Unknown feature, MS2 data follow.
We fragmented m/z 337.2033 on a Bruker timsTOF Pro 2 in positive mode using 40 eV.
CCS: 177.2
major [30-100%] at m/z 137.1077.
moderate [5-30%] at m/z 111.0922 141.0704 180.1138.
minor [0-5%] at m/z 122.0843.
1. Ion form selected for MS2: [M+H]+
2. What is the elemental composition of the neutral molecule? C20H24N4O
3. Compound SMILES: Cc1nn(C)c(C)c1C(C)NC(=O)NCc1cccc2ccccc12
